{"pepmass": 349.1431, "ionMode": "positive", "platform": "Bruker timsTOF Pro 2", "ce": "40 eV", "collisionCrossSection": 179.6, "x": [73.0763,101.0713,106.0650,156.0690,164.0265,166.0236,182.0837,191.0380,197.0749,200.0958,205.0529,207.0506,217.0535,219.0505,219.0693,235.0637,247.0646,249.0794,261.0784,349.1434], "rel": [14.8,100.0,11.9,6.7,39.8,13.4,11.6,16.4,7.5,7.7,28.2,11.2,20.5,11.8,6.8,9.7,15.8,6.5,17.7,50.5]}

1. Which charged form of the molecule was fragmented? [M+H]+
2. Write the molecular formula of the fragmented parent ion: C17H22ClN4O2+
3. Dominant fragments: 205.0529 C11H10ClN2+; 164.0265 C9H7ClN+; 101.0713 C4H9N2O+
4. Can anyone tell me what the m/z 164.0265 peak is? C9H7ClN+
5. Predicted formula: C17H21ClN4O2
6. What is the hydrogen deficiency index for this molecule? 9
7. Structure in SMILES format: CN(CC(N)=O)CC1CN(c2ccnc3cc(Cl)ccc23)CCO1
